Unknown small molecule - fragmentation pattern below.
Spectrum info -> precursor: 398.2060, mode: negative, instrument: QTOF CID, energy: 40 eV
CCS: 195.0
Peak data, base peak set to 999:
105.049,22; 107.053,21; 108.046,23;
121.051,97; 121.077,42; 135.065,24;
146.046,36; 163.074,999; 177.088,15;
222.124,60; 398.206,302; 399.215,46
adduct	[M-H]-
formula	C18H25N9O2
smiles	COCCN1C(=O)CC(CNc2nc(N)nc3c2cnn3C)C1c1cnn(C)c1
